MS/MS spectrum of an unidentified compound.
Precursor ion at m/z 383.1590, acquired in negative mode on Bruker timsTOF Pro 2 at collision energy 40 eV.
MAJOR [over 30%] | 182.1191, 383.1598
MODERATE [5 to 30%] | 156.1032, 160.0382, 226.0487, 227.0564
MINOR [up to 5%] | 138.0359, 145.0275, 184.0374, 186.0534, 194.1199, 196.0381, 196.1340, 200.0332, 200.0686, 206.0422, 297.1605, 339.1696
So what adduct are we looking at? [M-H]-. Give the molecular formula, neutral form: C19H23F3N2O3. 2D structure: O=C(O)CCC1CCCN(C2CCN(c3ccc(C(F)(F)F)cc3)C2=O)C1.
